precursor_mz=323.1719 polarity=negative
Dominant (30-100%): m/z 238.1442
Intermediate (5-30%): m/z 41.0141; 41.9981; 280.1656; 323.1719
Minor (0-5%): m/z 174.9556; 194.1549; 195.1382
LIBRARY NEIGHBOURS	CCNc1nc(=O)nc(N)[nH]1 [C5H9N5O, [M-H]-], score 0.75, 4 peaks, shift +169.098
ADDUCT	[M-H]-
CANDIDATE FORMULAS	C10H25ClN8O2 (+0.9 ppm), C15H24N4O4 (-1.8 ppm), C14H28O8 (+2.3 ppm), C16H25FN4S (+2.4 ppm); 11 CHNOPSFCl formulas within 5 ppm
FORMULA	C15H24N4O4
FRAGMENTS	280.1656 C14H22N3O3-, 195.1382 C12H19O2-, 194.1549 C12H20NO-, 41.9981 CNO-, 41.0141 CHN2-
NEUTRAL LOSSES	CHNO (isocyanic acid) to 280.1656
SMILES	NC(=O)c1noc(C(CCCC2CCCCC2)CC(=O)NO)n1
INSTRUMENT	Orbitrap ID-X
COLLISION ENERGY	merged NCE 15/20/60
